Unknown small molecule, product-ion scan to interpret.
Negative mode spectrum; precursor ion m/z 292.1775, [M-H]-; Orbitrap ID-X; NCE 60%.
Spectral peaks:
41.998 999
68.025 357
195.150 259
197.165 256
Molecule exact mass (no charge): 293.1852. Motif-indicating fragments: 41.998 = cyanate. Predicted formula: C14H23N5O2. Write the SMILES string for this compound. CC(C)C(C)NC(=O)C1CCN(C(=O)c2cn[nH]n2)CC1.
